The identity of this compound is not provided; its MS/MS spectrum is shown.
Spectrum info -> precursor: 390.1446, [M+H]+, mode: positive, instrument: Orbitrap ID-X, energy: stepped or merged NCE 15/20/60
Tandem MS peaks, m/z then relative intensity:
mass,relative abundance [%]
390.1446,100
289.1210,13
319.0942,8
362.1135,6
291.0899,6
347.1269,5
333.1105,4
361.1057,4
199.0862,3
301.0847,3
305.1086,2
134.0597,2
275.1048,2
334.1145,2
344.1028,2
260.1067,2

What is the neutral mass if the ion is [M+H]+? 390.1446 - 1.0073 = 389.1373 Da.
Note: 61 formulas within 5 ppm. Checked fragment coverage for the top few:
C20H21F2N3OS 0.0 ppm, 93%
C12H17F2N9O4 +0.4 ppm, 90%
C22H19N3O4 -0.6 ppm, 93%
C10H19F4N9OS +1.0 ppm, 93%
C14H23N5O6S +1.1 ppm, 93%
Candidate C22H19N3O4 preferred (-0.6 ppm, RDBE 15); candidates such as C14H23N5O6S achieve the same coverage only with more heteroatom kinds.
So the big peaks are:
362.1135 C20H16N3O4+, loss of ethylene (C2H4)
361.1057 C20H15N3O4+, loss of C2H5
Suggested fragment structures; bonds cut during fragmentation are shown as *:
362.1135 *Oc1ccc(-c2[nH]nc3nc(-c4cccc(OC)c4)cc(C(=O)O)c23)cc1
361.1057 *Oc1ccc(-c2[nH]nc3nc(-c4cccc(OC)c4)cc(C(=O)O)c23)cc1
This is 3-(4-ethoxyphenyl)-6-(3-methoxyphenyl)-1H-pyrazolo[3,4-b]pyridine-4-carboxylic acid (C22H19N3O4): CCOc1ccc(-c2[nH]nc3nc(-c4cccc(OC)c4)cc(C(=O)O)c23)cc1
